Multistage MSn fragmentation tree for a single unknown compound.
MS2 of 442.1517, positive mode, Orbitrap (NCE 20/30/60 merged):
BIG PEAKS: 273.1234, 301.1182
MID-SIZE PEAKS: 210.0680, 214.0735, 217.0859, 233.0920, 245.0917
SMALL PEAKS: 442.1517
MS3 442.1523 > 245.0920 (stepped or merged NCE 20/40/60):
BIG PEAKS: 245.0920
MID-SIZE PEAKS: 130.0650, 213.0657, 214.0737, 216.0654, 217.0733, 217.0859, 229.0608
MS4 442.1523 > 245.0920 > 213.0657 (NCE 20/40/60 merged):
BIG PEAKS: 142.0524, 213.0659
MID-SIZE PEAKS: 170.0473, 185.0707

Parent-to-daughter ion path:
C23H25ClN3O4+ -(C10H12ClNO)-> C13H13N2O3+ -(CH4O)-> C12H9N2O2+
ADDUCT: [M+H]+
FORMULA: C23H24ClN3O4
SMILES: COc1ccc(-c2ccc(=O)n(CCCC(=O)Nc3cccc(Cl)c3C)n2)cc1OC
